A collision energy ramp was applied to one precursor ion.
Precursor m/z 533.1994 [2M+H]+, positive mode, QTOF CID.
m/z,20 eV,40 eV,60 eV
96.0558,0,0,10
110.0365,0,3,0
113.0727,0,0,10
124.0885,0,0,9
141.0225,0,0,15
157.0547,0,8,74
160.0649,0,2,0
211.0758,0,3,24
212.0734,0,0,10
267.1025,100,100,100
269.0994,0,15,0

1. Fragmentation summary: 267.1025 C10H15N6OS+, 211.0758 C7H11N6S+, 157.0547 C5H9N4S+, 141.0225 C4H5N4S+, 113.0727 C5H9N2O+
2. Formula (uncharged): C10H14N6OS
3. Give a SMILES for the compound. CCc1nc(CSc2nnc(N)n2C2CC2)no1
